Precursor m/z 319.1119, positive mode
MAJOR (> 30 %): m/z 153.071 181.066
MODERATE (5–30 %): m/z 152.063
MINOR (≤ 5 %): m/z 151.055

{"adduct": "[M+H]+", "formula": "C16H18N2O3S", "groups": "amide, sulfonamide, benzene ring", "smiles": "CS(=O)(=O)NCCNC(=O)c1ccc(-c2ccccc2)cc1", "name": "N-(2-methanesulfonamidoethyl)-[1,1'-biphenyl]-4-carboxamide", "instrument": "Bruker timsTOF Pro 2", "collision_energy": "40 eV", "ccs": "179.0"}
